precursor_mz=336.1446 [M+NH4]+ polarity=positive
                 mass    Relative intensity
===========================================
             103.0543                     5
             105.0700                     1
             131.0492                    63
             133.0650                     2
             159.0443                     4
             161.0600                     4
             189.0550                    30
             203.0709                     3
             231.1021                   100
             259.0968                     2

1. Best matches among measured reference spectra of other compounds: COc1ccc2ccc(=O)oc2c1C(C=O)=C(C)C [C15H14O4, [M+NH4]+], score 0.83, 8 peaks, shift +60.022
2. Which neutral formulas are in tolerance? C18H22OS2 (-1.4 ppm), C17H18O6 (+1.4 ppm), C18H14N4O2 (-2.8 ppm), C12H19ClF4N2O (-4.5 ppm); 32 CHNOPSFCl formulas within 5 ppm
3. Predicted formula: C17H18O6
4. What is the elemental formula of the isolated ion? C17H22NO6+
5. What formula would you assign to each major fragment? 231.1021 C14H15O3+, 189.0550 C11H9O3+, 159.0443 C10H7O2+, 131.0492 C9H7O+, 103.0543 C8H7+
6. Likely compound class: Phenylpropanoids and polyketides / Coumarins and derivatives
7. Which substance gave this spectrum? Hainanmurpanin
8. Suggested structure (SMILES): COc1ccc2ccc(=O)oc2c1C(OC(C)=O)C(=O)C(C)C
9. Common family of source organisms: Rutaceae
10. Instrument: Orbitrap ID-X
11. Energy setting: merged NCE 15/20/60
